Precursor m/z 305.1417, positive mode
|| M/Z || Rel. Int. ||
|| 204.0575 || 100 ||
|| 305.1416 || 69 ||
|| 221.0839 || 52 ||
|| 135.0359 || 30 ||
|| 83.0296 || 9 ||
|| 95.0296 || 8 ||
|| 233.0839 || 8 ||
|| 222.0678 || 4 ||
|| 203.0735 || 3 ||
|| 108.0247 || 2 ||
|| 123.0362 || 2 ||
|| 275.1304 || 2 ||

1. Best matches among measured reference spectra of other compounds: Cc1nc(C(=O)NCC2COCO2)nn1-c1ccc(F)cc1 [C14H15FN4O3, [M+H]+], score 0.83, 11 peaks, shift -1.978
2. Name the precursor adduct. [M+H]+
3. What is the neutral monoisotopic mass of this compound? 304.1336
4. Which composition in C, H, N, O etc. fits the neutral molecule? C15H17FN4O2
5. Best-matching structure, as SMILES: Cc1nc(C(=O)NC2CCOCC2)nn1-c1ccc(F)cc1
6. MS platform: Bruker timsTOF Pro 2
7. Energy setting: 20/40/60 eV combined
8. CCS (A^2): 177.5
